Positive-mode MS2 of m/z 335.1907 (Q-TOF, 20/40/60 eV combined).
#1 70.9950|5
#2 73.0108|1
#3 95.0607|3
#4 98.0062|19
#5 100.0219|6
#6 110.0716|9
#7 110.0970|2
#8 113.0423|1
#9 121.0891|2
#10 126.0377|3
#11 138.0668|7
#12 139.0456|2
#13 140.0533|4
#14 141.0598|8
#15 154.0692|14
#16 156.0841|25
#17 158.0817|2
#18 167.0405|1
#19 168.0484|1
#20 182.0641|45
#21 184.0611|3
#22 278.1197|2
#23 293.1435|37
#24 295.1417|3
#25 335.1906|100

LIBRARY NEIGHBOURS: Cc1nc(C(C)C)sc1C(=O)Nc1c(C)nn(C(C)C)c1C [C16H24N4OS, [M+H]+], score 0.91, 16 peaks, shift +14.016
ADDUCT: [M+H]+
FORMULA: C17H26N4OS
PRECURSOR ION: C17H27N4OS+
NEUTRAL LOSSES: C3H6 (propene) to 293.1435
RDBE: 7
GROUPS: amide, pyrazole, thiazole
SMILES: Cc1nc(C(C)(C)C)sc1C(=O)Nc1c(C)nn(C(C)C)c1C
